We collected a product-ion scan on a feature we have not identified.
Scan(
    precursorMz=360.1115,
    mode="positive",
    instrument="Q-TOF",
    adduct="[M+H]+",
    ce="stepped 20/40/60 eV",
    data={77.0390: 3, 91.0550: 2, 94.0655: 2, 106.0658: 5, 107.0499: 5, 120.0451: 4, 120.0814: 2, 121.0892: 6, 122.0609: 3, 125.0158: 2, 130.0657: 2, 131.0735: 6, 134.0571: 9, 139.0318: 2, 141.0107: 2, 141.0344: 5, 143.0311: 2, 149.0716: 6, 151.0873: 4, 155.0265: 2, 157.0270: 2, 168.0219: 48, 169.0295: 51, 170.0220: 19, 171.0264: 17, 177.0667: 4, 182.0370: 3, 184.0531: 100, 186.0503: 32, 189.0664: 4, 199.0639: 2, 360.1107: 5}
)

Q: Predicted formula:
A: C18H18ClN3O3
Q: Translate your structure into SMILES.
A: COc1cc(Cl)c(C)cc1NCc1nc(-c2ccccc2OC)no1
